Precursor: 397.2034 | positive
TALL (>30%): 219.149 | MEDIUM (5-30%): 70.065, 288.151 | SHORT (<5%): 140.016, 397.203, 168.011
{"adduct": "[M+H]+", "neutral_mass": "396.1962", "formula": "C22H25FN4O2", "fragments": "288.151 C16H19FN3O+, 219.149 C13H19N2O+, 70.065 C4H8N+", "groups": "tertiary amine; benzene ring; piperidine; pyrimidine; aryl fluoride", "smiles": "Cc1nc2cc(F)ccc2c(=O)n1CC1CCN(Cc2cc(C3CC3)on2)CC1", "instrument": "Orbitrap ID-X", "collision_energy": "NCE 30"}
